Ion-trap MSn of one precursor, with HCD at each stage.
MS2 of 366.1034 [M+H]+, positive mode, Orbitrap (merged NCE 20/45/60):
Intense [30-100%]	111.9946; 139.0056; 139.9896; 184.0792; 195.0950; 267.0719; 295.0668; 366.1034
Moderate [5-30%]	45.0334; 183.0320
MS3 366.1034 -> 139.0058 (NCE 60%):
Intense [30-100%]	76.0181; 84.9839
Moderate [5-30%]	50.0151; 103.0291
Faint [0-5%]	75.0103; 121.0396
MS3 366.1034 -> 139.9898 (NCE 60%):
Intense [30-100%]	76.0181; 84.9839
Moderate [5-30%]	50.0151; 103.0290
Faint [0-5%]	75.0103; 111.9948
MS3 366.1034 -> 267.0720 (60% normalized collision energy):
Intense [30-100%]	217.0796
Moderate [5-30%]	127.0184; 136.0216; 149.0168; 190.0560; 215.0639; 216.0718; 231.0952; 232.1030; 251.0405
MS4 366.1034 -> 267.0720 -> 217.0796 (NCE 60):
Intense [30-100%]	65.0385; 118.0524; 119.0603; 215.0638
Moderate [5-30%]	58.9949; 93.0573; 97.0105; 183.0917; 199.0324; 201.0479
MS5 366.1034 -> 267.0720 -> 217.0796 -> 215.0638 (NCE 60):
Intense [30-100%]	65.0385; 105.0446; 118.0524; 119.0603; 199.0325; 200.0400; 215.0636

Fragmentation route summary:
C17H21ClN3O2S+ -(C11H17NO2S)-> C6H4ClN2+
C17H21ClN3O2S+ -(C11H18N2OS)-> C6H3ClNO+
1. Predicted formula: C17H20ClN3O2S
2. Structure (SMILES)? CC(C)(C)c1csc(C2CN(C(=O)c3ccncc3Cl)CCO2)n1
